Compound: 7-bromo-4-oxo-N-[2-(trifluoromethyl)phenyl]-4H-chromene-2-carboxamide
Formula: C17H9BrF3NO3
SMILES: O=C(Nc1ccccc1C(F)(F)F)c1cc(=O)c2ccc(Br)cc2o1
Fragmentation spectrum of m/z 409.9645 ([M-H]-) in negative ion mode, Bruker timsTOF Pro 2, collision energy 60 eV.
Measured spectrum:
222.9394 16 C9H4BrO2-
144.0215 15 C9H4O2-
143.0139 47 C9H3O2-
115.0194 6 C8H3O-
78.9189 100 Br-
75.0246 2 C6H3-
Collision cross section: 178.7
